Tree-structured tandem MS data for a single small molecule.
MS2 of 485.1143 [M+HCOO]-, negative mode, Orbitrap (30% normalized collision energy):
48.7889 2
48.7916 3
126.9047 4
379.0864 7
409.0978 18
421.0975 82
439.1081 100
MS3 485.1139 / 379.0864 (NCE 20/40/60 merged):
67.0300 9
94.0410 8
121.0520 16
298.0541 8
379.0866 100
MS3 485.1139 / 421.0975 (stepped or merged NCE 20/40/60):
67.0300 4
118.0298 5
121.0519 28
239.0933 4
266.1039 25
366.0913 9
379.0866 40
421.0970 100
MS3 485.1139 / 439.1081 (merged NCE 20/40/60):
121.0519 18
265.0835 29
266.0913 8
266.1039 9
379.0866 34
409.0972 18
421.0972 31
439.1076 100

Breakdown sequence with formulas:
C22H19ClFN6O4-, minus CH4O3 gives C21H15ClFN6O-
C22H19ClFN6O4-, minus CH2O2 gives C21H17ClFN6O2-
FORMULA	C21H18ClFN6O2
SMILES	Cn1nccc1Nc1nccc(-c2ccn(C(CO)c3ccc(Cl)c(F)c3)c(=O)c2)n1
NAME	Ravoxertinib
